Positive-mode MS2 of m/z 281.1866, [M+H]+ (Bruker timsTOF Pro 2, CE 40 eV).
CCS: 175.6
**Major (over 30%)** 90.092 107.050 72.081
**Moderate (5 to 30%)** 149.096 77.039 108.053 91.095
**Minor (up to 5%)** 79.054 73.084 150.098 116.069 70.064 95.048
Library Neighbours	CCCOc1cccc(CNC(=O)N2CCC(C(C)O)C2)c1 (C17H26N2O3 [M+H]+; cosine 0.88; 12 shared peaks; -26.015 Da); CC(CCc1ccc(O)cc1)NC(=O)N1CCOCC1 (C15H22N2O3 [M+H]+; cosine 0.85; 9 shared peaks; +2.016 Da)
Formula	C15H24N2O3
Fragments	149.096 C10H13O+; 107.050 C7H7O+; 90.092 C4H12NO+; 77.039 C6H5+; 72.081 C4H10N+
Smiles	c1(CNC(=O)N(C)C(C)CO)cccc(OC(C)C)c1
Name	3-[(2R)-1-hydroxypropan-2-yl]-3-methyl-1-{[3-(propan-2-yloxy)phenyl]methyl}urea
